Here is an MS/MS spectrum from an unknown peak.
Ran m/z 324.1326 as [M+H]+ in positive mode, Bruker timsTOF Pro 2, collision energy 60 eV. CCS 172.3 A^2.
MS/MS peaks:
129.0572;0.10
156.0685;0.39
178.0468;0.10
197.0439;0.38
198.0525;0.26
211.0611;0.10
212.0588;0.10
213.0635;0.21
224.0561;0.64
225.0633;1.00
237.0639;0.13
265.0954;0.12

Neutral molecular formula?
C16H16F3N3O
Predicted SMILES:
CC1CN(c2ccnc3cc(C(F)(F)F)ccc23)CC1C(N)=O
Name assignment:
(3S,4S)-4-methyl-1-[7-(trifluoromethyl)quinolin-4-yl]pyrrolidine-3-carboxamide
